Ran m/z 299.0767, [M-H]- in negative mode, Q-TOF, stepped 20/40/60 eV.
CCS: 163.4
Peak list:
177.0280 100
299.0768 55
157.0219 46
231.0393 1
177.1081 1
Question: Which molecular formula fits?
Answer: C12H11F3N4O2
Question: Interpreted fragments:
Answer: 177.0280 C6H4F3N2O-; 157.0219 C6H3F2N2O-
Question: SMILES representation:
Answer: CC(C(=O)Nc1cc(C(F)(F)F)c[nH]c1=O)n1ccnc1
